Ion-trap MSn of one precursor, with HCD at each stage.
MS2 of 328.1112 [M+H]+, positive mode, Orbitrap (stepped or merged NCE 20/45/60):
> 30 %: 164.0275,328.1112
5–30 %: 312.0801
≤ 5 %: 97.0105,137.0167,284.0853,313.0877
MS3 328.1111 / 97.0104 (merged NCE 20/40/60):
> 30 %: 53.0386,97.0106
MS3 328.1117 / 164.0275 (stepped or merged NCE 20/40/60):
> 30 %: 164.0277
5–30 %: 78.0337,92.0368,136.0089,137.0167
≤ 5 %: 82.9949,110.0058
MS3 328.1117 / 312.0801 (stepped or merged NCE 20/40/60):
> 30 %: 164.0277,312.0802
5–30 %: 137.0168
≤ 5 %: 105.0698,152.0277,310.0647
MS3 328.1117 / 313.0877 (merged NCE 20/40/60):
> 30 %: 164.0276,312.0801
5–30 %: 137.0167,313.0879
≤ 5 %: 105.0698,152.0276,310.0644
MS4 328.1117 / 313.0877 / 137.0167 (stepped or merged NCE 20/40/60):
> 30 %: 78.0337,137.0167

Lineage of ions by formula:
C17H18N3O2S+, minus C10H12O2 gives C7H6N3S+
C17H18N3O2S+, minus CH4 gives C16H14N3O2S+
C17H18N3O2S+, minus CH3 gives C16H15N3O2S+, minus C10H10NO2 gives C6H5N2S+
Formula: C17H17N3O2S
Smiles: COc1cc2c(cc1OC)CN(c1nc3cnccc3s1)CC2
